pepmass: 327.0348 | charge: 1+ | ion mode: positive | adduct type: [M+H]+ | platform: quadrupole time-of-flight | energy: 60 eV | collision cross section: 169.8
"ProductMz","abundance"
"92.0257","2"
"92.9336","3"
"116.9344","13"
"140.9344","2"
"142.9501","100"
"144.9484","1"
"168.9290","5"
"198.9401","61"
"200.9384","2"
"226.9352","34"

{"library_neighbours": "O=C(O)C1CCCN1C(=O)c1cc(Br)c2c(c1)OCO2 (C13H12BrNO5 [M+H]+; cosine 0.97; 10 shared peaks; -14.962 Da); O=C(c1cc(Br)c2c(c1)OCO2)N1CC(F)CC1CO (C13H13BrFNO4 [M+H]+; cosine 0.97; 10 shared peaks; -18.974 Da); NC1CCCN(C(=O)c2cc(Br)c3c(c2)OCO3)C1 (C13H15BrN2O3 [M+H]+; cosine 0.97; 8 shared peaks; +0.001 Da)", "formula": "C13H15BrN2O3", "groups": "amide, primary amine, benzene ring, pyrrolidine, aryl bromide", "smiles": "NCC1CCN(C(=O)c2cc(Br)c3c(c2)OCO3)C1"}
